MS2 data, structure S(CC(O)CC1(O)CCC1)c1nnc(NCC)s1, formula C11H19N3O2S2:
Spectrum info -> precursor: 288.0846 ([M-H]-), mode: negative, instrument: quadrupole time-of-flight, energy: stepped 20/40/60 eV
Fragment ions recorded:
strong (>30%): 158.993 160.000
medium (5-30%): 161.064 288.082 71.978
weak (<5%): 74.989
Ion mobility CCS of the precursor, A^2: 183.9
